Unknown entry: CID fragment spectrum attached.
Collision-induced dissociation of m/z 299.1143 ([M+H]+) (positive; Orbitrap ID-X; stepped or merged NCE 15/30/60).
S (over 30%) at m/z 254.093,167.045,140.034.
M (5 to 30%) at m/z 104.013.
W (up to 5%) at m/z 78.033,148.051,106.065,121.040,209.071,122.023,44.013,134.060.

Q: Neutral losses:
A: CH3NO (formamide (or NH3 + CO)) to 254.093
Q: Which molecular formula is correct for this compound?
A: C15H14N4O3
Q: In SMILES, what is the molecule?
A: c1ccc(C(NC(=O)c2cccc(C(N)=O)n2)C(N)=O)cc1
